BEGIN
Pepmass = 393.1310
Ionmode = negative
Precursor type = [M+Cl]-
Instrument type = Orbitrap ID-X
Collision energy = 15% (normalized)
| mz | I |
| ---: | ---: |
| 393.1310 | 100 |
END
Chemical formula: C16H21F3N4O2.
